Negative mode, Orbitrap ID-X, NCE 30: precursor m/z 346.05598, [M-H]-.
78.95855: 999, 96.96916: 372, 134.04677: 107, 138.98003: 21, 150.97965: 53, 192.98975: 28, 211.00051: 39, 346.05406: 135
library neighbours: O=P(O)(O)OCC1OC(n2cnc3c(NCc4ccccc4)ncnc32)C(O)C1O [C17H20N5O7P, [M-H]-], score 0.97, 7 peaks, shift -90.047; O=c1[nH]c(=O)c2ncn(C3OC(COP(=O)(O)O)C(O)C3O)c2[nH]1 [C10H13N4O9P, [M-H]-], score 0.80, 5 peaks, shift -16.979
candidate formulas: C10H14N5O7P (+0.5 ppm), C9H18FN3O6S2 (+3.3 ppm), C10H18ClNO10 (+3.8 ppm); 49 CHNOPSFCl formulas within 5 ppm
formula: C10H14N5O7P
fragments: 211.00051 C5H8O7P-, 150.97965 C3H4O5P-, 134.04677 C5H4N5-, 96.96916 H2O4P-, 78.95855 O3P-
np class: Carbohydrates / Nucleosides / Purine nucleos(t)ides
smiles: Nc1ncnc2c1ncn2C1OC(COP(=O)(O)O)C(O)C1O
name: 5'-adenylic acid
reported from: Homo sapiens, Caenorhabditis elegans, Phaseolus vulgaris, Arabidopsis thaliana
